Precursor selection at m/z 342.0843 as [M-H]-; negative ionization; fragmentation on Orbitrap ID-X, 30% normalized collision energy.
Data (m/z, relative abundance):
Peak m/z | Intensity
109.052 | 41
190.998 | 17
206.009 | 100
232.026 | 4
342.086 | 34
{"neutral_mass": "343.0915", "precursor_ion": "C13H14F2N5O2S-", "fragments": "206.009 C7H6F2NO2S-; 190.998 C7H5F2O2S-; 109.052 C4H5N4-", "formula": "C13H15F2N5O2S", "rdbe": "8", "groups": "sulfonamide; benzene ring; piperazine", "smiles": "O=S(=O)(c1cccc(C(F)F)c1)N1CCN(c2ncn[nH]2)CC1"}
